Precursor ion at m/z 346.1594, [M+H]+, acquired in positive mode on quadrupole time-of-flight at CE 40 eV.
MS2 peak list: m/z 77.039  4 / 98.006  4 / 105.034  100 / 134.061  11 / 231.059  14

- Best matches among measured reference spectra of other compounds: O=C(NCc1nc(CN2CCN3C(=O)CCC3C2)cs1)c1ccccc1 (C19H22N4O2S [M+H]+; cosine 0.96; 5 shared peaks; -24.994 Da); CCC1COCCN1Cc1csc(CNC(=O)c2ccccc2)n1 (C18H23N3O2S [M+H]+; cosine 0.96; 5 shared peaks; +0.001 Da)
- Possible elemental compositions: C18H20F5N (+1.5 ppm), C23H20FNO (-2.2 ppm), C18H23N3O2S (+3.0 ppm), C14H29ClFNO3S (-5.6 ppm), C10H22ClF2N7O2 (+8.6 ppm); 58 CHNOPSFCl formulas within 10 ppm
- Which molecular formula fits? C18H23N3O2S
- What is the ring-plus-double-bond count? 9
- Which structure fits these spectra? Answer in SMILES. CN(Cc1csc(CNC(=O)c2ccccc2)n1)CC1CCOC1
